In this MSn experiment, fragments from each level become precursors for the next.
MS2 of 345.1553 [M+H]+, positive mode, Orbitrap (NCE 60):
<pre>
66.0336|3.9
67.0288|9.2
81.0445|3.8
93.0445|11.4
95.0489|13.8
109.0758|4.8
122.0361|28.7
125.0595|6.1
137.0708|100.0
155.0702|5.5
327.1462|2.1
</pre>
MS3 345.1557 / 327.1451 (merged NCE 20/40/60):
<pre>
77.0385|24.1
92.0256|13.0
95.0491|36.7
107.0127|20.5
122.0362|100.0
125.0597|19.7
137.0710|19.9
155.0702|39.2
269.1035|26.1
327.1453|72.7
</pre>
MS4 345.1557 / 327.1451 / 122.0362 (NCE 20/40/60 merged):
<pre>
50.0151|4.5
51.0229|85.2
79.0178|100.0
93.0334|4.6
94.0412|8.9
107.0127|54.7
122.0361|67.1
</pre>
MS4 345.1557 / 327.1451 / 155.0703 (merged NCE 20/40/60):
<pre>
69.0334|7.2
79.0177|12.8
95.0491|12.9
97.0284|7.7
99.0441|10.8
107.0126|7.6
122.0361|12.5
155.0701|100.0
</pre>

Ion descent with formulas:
C17H21N4O4+, minus H2O gives C17H19N4O3+, minus C10H13N4O gives C7H6O2+
formula	C17H20N4O4
smiles	COc1cc(NC(=O)c2cc(N3CCOCC3)ncn2)cc(OC)c1
